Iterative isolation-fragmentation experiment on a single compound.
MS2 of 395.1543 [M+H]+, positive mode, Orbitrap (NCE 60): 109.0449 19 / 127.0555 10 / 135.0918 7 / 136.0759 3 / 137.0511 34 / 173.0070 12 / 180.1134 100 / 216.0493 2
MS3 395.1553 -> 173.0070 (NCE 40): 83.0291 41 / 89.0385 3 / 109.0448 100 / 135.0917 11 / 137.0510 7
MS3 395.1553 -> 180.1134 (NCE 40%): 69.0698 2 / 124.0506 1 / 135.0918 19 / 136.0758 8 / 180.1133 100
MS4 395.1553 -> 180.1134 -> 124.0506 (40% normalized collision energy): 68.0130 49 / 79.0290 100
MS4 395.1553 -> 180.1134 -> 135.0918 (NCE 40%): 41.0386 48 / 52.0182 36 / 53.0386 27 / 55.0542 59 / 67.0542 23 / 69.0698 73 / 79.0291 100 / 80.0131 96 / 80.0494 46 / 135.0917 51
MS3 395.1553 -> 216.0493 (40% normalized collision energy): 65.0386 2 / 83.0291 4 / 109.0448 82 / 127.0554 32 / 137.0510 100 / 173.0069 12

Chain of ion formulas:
C18H24FN4O3S+ -(C11H18N4O)-> C7H6FO2S+
C18H24FN4O3S+ -(C9H10FNO2S)-> C9H14N3O+ -(C4H8)-> C5H6N3O+
C18H24FN4O3S+ -(C9H10FNO2S)-> C9H14N3O+ -(CH3NO)-> C8H11N2+
C18H24FN4O3S+ -(C9H13N3O)-> C9H11FNO2S+
FORMULA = C18H23FN4O3S
SMILES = Cc1cc(S(=O)(=O)NCCOc2cc(N3CCCCC3)ncn2)ccc1F
